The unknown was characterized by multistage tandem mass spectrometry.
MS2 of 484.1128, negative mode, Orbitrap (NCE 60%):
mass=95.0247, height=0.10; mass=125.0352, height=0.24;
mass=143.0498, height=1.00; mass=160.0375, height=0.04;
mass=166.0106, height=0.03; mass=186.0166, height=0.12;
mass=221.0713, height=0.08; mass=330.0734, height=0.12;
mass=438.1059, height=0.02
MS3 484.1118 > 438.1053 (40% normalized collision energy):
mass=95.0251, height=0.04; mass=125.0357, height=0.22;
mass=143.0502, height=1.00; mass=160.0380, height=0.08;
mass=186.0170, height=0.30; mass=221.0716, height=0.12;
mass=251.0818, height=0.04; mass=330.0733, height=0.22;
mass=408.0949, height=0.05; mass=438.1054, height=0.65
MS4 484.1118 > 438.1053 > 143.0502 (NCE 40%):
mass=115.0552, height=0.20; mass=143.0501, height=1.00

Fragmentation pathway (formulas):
C24H17F3N3O5- -(CH2O2)-> C23H15F3N3O3- -(C13H8F3N3O2)-> C10H7O-
How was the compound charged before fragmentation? [M+HCOO]-
Formula: C23H16F3N3O3
Assigned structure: O=C(Nc1cccc(C(F)(F)F)c1)c1cccc2cc(Oc3cc(CO)ncn3)ccc12
